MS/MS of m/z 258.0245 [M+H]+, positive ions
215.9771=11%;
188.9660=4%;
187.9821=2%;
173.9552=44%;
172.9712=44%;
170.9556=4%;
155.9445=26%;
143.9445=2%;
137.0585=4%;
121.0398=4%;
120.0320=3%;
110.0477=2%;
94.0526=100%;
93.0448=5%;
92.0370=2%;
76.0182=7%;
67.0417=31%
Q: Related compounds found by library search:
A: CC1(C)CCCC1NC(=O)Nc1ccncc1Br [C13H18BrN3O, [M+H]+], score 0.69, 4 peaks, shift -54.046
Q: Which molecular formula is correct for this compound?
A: C9H12BrN3O
Q: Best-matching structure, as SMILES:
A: CC(C)NC(=O)c1cc(N)ncc1Br
Q: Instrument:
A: Orbitrap ID-X
Q: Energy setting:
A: NCE 60%
